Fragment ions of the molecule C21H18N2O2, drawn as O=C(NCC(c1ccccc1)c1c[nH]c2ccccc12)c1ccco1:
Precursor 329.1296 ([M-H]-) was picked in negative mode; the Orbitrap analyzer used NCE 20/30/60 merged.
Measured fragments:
MZ: [329.128, 220.075, 206.096, 205.088, 132.044, 128.049, 110.024, 41.998]
intensity: [100, 22, 5, 28, 6, 4, 67, 58]
